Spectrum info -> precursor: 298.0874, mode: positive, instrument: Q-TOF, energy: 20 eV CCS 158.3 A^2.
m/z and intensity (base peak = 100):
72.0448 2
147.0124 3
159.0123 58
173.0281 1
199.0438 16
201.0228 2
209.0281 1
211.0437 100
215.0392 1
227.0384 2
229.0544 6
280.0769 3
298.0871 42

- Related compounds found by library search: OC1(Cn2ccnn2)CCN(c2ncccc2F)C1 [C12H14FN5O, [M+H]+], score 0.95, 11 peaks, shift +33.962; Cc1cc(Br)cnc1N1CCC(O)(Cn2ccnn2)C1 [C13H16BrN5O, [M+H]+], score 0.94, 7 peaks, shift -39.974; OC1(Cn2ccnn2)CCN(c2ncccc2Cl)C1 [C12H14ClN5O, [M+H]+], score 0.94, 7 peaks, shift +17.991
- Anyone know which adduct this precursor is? [M+H]+
- Formula: C12H13ClFN5O
- Anyone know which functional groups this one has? alcohol, pyridine, pyrrolidine, aryl fluoride, aryl chloride
- Enter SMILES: OC1(Cn2ccnn2)CCN(c2ncc(Cl)cc2F)C1
